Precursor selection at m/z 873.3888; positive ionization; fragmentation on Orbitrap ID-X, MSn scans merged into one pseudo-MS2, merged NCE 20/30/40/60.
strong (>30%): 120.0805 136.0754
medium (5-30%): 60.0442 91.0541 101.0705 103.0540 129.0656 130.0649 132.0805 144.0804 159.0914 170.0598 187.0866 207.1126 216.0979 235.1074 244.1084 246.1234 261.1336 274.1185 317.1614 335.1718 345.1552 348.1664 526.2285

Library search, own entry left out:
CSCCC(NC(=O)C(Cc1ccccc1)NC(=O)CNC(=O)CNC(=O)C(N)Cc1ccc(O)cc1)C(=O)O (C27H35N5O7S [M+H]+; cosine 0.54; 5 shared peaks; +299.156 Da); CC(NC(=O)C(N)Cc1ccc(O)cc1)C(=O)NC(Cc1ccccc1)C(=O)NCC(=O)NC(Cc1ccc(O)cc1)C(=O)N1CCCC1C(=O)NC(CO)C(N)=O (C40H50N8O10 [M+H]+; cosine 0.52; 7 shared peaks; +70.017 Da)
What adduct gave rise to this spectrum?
[M+H]+
Monoisotopic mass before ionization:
872.3817
State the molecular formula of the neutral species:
C42H52N10O11
SMILES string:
CC(NC(=O)CN)C(=O)NC(CO)C(=O)NC(Cc1ccccc1)C(=O)NC(Cc1ccc(O)cc1)C(=O)NC(CO)C(=O)NC(Cc1c[nH]c2ccccc12)C(=O)NCC(N)=O
Title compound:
Leucokinin VIII
